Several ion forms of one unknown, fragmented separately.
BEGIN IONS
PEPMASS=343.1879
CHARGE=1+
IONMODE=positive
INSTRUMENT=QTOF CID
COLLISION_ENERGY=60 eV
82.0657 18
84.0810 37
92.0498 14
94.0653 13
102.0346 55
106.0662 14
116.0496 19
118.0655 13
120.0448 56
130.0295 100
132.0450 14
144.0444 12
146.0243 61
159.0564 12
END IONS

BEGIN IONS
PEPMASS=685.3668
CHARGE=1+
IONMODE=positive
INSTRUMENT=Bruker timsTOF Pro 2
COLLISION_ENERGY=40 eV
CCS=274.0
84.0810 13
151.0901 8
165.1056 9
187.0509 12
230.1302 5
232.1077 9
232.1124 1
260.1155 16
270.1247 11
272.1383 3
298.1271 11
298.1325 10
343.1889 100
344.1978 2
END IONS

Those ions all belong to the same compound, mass 342.1806 from 343.1879 as [M+H]+; 342.1798 from 685.3668 as [2M+H]+.
1. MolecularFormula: C17H22N6O2
2. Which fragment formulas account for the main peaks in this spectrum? from the [M+H]+ precursor, 146.0243 C8H4NO2+, 130.0295 C8H4NO+, 120.0448 C7H6NO+, 102.0346 C7H4N+, 84.0810 C5H10N+
3. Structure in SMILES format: CCNC(=O)c1ccc(NC(=O)c2cn(C3CCNCC3)nn2)cc1
